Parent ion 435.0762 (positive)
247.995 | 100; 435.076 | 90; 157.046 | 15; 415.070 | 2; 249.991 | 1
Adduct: [M+H]+
Candidate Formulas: C19H16F2N4O2S2 (+1.5 ppm), C13H24ClF4O5PS (-4.0 ppm), C19H17ClFN4O3P (-5.0 ppm), C18H16ClFN6O2S (-8.9 ppm); 341 CHNOPSFCl formulas within 10 ppm
Formula: C19H16F2N4O2S2
Fragments: 247.995 C10H6N3OS2+
Rdbe: 13
Smiles: c1cccc2c1sc1nnc(SCC(=O)N(C)Cc3ccc(OC(F)F)cc3)n12
Instrument: Bruker timsTOF Pro 2
Collision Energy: 20 eV
Ccs: 193.9
